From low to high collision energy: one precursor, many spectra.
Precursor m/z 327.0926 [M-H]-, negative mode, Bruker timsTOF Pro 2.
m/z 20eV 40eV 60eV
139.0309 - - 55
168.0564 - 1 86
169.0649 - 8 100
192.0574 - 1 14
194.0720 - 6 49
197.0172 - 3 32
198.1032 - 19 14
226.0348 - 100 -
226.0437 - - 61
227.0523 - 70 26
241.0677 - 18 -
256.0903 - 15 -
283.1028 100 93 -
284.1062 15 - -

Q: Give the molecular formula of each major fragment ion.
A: 283.1028 C15H15N4S-; 198.1032 C12H12N3-; 194.0720 C12H8N3-; 192.0574 C12H6N3-; 168.0564 C10H6N3-
Q: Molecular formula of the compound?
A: C16H16N4O2S
Q: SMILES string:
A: CCC(C)n1ncc2c(C(=O)O)cc(C=Cc3nccs3)nc21
